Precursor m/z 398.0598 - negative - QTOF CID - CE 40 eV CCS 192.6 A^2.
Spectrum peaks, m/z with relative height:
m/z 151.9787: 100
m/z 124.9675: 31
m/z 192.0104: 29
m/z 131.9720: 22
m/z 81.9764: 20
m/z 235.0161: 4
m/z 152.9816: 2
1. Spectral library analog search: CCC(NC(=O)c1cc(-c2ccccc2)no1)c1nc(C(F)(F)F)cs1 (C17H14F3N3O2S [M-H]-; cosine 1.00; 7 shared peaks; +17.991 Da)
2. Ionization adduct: [M-H]-
3. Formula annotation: C17H13F4N3O2S
4. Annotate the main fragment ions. 192.0104 C7H5F3NS-, 151.9787 C4HF3NS-, 131.9720 C4F2NS-
5. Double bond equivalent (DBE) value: 11
6. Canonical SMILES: CCC(NC(=O)c1cc(-c2ccccc2F)no1)c1nc(C(F)(F)F)cs1
